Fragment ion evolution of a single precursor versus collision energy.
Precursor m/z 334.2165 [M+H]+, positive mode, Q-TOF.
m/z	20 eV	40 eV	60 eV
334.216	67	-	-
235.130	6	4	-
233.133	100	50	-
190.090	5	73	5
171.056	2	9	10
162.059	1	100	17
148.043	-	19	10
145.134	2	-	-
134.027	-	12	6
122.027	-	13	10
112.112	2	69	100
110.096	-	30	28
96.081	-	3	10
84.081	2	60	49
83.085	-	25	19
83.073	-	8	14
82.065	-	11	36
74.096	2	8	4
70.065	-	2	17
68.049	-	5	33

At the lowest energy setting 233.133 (C10H21N2O2S+) is the base peak; at the highest, 112.112 (C7H14N+) is.
- What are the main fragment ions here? 233.133 C10H21N2O2S+; 190.090 C8H16NO2S+; 162.059 C6H12NO2S+; 148.043 C5H10NO2S+; 134.027 C4H8NO2S+; 122.027 C3H8NO2S+; 112.112 C7H14N+; 110.096 C7H12N+
- What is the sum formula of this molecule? C15H31N3O3S
- What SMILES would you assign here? CCC1CN(S(C)(=O)=O)CCC1NC(C)C(=O)N(CC)CC
